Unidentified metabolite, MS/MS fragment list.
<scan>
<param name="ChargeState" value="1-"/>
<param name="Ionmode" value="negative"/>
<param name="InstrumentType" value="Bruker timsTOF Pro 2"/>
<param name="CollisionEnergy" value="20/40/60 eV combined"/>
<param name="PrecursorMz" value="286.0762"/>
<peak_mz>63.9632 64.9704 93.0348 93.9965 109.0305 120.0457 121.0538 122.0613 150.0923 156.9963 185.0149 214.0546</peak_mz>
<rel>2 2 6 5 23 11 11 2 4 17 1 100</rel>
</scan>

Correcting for [M-H]-, the parent compound comes out at 286.0762 + 1.0073 = 287.0835 Da.
33 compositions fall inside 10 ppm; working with C12H17NO5S (+2.6 ppm; RDBE 5).
Fragments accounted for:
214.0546 C9H12NO3S-, loss of C3H4O2
156.9963 C6H5O3S-, loss of C6H11NO2
93.9965 CH4NO2S-, loss of C11H12O3
93.0348 C6H5O-, loss of C6H11NO4S
The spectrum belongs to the C12H17NO5S compound CCOc1cccc(S(=O)(=O)N(C)CCC(=O)O)c1.
